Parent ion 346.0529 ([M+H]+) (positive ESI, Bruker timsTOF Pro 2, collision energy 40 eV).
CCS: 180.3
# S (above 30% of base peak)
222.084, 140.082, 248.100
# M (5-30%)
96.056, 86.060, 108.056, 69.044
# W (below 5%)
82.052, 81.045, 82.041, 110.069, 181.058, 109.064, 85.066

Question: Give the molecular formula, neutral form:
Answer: C12H15N3O5S2
Question: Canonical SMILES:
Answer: O=C(O)c1sc(S(=O)(=O)Nc2cnn(CCOC)c2)cc1C
Question: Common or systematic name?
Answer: 5-{[1-(2-methoxyethyl)-1H-pyrazol-4-yl]sulfamoyl}-3-methylthiophene-2-carboxylic acid
